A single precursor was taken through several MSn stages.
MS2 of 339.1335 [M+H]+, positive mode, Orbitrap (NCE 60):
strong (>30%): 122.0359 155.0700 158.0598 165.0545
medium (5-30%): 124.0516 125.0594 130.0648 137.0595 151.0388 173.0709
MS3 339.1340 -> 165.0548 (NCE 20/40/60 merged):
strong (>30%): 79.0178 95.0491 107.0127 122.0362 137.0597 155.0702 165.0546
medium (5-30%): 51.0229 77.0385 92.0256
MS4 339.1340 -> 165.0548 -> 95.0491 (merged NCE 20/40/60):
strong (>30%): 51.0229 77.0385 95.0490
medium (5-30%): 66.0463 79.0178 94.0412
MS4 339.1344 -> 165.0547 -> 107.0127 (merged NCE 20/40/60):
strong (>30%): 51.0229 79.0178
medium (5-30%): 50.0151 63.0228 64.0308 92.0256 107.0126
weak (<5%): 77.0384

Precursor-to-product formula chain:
C19H19N2O4+ -(C10H10N2O)-> C9H9O3+ -(C3H2O2)-> C6H7O+
C19H19N2O4+ -(C10H10N2O)-> C9H9O3+ -(C3H6O)-> C6H3O2+
Formula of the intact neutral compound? C19H18N2O4
SMILES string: COc1cc(OC)cc(C(=O)NCc2cncc(-c3ccco3)c2)c1
